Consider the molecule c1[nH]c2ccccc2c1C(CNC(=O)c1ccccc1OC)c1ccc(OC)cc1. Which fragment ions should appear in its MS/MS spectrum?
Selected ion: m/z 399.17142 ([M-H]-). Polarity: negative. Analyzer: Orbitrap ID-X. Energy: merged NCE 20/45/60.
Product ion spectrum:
STRONG, above 30% of base peak: 41.99795 [CNO-], 220.07591 [C15H10NO-], 399.16888 [C25H23N2O3-]
MEDIUM, 5-30%: 150.05489 [C8H8NO2-]
WEAK, below 5%: 116.04991 [C8H6N-], 136.03934 [C7H6NO2-], 221.08347 [C15H11NO-]
